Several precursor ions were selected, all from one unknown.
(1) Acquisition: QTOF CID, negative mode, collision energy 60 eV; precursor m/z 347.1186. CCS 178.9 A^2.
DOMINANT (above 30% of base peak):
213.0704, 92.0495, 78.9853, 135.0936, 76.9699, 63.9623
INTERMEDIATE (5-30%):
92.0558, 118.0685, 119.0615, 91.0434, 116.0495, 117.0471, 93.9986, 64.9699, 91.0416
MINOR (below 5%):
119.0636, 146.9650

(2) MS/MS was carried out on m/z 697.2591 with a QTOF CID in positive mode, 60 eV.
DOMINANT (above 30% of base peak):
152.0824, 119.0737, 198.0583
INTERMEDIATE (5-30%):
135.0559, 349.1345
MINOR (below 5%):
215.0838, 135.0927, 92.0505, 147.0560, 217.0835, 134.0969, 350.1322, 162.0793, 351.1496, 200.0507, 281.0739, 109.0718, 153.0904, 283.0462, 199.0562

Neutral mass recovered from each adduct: 348.1259 from 347.1186 as [M-H]-; 348.1259 from 697.2591 as [2M+H]+.
- Identify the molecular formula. C16H20N4O3S
- Major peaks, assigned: from the [2M+H]+ precursor, 198.0583 C9H12NO2S+, 152.0824 C7H10N3O+, 135.0927 C8H11N2+, 135.0559 C7H7N2O+, 119.0737 C8H9N+
- Can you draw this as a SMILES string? CC(NC(=O)NCc1cccnc1)c1ccccc1NS(C)(=O)=O
